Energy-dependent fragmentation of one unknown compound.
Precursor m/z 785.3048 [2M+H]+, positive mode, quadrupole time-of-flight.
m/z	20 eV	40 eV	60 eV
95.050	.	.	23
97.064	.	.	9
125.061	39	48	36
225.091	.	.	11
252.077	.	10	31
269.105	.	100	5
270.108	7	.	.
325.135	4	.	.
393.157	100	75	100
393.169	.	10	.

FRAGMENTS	269.105 C14H13N4O2+; 252.077 C14H10N3O2+; 125.061 C7H9O2+; 95.050 C6H7O+
FORMULA	C21H20N4O4
SMILES	COCC(NC(=O)c1cccc(-c2c[nH]c3nc(=O)n(C)c-3c2)c1)c1ccco1
